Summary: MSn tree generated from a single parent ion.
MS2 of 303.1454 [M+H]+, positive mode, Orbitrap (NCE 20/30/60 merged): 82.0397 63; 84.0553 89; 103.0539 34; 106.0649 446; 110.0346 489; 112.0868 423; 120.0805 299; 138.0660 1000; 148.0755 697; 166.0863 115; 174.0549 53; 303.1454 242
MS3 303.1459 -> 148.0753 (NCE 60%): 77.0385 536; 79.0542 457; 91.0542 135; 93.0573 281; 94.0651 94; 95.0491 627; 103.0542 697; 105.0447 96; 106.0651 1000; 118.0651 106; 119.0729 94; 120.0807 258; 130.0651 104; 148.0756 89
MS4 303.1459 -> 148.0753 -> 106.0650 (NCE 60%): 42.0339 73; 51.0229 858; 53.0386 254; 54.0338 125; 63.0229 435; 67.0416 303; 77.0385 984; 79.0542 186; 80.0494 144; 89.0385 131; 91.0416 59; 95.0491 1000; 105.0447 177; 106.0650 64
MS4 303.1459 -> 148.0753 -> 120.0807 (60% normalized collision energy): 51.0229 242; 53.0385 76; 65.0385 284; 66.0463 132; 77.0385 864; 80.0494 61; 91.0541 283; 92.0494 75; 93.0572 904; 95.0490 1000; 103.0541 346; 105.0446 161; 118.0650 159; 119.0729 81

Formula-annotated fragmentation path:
C15H19N4O3+ -(C6H9N3O2)-> C9H10NO+ -(C2H2O)-> C7H8N+
C15H19N4O3+ -(C6H9N3O2)-> C9H10NO+ -(CO)-> C8H10N+
Which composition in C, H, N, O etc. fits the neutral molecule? C15H18N4O3
Give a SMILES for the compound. n1c(NC(=O)Nc2cccc(CCC(=O)O)c2)ccn1CC
